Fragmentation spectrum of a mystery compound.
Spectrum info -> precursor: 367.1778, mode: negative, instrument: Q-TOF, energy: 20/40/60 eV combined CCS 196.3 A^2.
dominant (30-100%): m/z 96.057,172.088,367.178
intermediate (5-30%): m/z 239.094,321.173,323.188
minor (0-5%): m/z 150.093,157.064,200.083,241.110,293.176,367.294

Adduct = [M-H]-
Formula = C20H24N4O3
Groups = carboxylic acid; amide; benzene ring; pyrrolidine
Smiles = Cc1nc(C)n(-c2ccc(C(=O)N3C(C(=O)O)CC4CCCCC43)cc2)n1
